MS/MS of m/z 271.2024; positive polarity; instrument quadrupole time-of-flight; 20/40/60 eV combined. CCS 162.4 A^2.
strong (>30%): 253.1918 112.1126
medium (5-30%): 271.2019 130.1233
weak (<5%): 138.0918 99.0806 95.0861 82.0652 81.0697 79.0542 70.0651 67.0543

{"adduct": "[M+H]+", "formula": "C14H26N2O3", "fragments": "253.1918 C14H25N2O2+, 130.1233 C7H16NO+, 112.1126 C7H14N+, 95.0861 C7H11+, 82.0652 C5H8N+, 81.0697 C6H9+, 70.0651 C4H8N+", "neutral_losses": "H2O (water) to 253.1918", "name": "3-cyclopropyl-3-(2-hydroxy-2-methylpropyl)-1-(oxepan-4-yl)urea", "smiles": "C1COCCC(NC(=O)N(CC(C)(C)O)C2CC2)C1"}
